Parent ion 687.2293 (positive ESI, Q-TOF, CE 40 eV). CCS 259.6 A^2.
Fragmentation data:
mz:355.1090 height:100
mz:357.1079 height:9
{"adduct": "[2M+Na]+", "neutral_mass": "332.1195", "formula": "C17H20N2O3S"}
